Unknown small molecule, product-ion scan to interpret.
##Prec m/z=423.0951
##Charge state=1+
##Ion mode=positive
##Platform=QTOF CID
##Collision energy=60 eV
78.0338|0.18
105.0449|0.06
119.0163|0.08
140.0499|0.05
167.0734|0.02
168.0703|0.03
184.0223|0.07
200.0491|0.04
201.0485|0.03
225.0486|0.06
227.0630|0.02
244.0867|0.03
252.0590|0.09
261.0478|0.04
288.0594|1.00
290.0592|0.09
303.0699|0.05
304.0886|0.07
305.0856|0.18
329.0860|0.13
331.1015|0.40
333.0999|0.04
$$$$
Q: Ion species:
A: [M+H]+
Q: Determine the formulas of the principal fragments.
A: 331.1015 C19H15N4S+, 288.0594 C17H10N3S+, 78.0338 C5H4N+
Q: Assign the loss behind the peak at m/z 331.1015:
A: C2H4O2S
Q: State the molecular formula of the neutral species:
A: C21H18N4O2S2
Q: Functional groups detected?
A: sulfone, benzene ring, pyridine, thiophene, pyrimidine
Q: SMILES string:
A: O=S1(=O)CCC(Nc2nc(-c3ccccn3)nc3scc(-c4ccccc4)c23)C1
